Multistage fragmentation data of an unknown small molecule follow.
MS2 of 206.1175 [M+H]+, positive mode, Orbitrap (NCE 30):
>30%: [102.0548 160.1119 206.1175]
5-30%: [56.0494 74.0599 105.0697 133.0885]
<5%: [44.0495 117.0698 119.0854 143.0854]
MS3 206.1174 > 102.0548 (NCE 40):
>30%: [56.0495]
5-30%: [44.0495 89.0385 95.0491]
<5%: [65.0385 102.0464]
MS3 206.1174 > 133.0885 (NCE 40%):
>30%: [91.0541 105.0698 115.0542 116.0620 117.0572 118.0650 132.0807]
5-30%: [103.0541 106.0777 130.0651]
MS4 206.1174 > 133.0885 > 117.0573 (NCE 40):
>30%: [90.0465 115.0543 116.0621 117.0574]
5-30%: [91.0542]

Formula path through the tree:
C12H16NO2+ -(C8H8)-> C4H8NO2+
C12H16NO2+ -(C3H5O2)-> C9H11N+ -(CH4)-> C8H7N+
Question: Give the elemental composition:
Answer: C12H15NO2
Question: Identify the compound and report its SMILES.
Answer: CC(C(=O)O)N1CCc2ccccc2C1
